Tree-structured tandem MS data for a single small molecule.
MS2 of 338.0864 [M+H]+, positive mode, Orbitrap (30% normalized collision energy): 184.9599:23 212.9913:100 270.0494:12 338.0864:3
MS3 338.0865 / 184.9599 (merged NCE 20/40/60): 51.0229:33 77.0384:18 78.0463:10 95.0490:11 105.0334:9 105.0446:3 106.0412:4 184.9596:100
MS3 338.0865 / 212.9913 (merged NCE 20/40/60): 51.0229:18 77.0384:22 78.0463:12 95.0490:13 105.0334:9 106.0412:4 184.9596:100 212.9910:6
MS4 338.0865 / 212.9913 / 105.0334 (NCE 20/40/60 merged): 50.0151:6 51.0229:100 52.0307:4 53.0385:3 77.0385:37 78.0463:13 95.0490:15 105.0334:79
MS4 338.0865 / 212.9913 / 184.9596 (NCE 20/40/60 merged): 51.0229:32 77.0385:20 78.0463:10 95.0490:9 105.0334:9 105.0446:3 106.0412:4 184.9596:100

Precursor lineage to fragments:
C15H21BrN3O+, minus C8H15N3 gives C7H6BrO+
C15H21BrN3O+, minus C6H11N3 gives C9H10BrO+, minus C2H4 gives C7H6BrO+
Molecular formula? C15H20BrN3O. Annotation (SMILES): CCOc1ccc(CNCCCn2ccnc2)cc1Br.
